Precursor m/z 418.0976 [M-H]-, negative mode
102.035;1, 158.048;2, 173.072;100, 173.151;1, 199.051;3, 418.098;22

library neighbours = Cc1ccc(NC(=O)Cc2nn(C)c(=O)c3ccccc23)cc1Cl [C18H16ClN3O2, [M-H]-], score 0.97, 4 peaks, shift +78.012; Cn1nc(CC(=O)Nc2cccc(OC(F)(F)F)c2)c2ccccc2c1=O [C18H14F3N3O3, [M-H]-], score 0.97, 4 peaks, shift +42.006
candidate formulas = C23H18ClN3O3 (+2.9 ppm), C23H15F2N3O3 (-7.8 ppm), C16H20F6NO3P (-8.6 ppm); 207 CHNOPSFCl formulas within 10 ppm
formula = C23H18ClN3O3
fragments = 199.051 C11H7N2O2-; 173.072 C10H9N2O-
smiles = Cn1nc(CC(=O)Nc2ccc(Oc3ccccc3Cl)cc2)c2ccccc2c1=O
instrument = Bruker timsTOF Pro 2
collision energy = 20 eV
ccs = 210.2
